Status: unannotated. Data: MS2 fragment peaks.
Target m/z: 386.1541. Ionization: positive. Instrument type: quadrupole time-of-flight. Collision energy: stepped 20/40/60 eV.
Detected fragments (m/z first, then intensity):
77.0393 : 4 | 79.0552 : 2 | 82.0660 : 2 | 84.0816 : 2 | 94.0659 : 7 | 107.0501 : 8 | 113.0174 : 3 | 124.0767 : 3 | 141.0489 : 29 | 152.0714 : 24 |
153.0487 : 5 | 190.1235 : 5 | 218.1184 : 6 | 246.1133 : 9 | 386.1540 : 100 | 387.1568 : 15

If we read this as [M+H]+, the neutral should be 386.1541 - 1.0073 = 385.1468 Da.
Against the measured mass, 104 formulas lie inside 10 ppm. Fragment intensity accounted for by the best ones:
C13H23N9OS2 +0.3 ppm, 88%
C17H24FN3O4S -0.9 ppm, 88%
C20H23N3O3S +2.1 ppm, 88%
C10H24FN9O2S2 -2.6 ppm, 88%
C16H22F2N5O2P -2.8 ppm, 88%
Fragments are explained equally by C20H23N3O3S and C13H23N9OS2; identified formula C20H23N3O3S (+2.1 ppm, RDBE 11).
The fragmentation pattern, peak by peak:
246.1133 C14H16NO3+, loss of C6H8N2S
218.1184 C13H16NO2+, loss of C7H8N2OS
190.1235 C12H16NO+, loss of C8H8N2O2S
153.0487 C7H9N2S+, loss of C13H15NO3
152.0714 C8H10NO2+, loss of C12H14N2OS
141.0489 C6H9N2S+, loss of C14H15NO3
107.0501 C7H7O+, loss of C13H17N3O2S
94.0659 C6H8N+, loss of C14H16N2O3S
77.0393 C6H5+, loss of C14H19N3O3S; phenyl
Portions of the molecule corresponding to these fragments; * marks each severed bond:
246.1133 *C(=O)C1CCCN(C(=O)COc2ccccc2)C1
218.1184 *C1CCCN(C(=O)COc2ccccc2)C1
152.0714 *CC(=O)N1CCCC(C(*)=O)C1
141.0489 *Nc1nc(C2CC2)cs1
Pretty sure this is C1CC(C(=O)Nc2nc(C3CC3)cs2)CN(C(=O)COc2ccccc2)C1 - formula checks out as C20H23N3O3S.
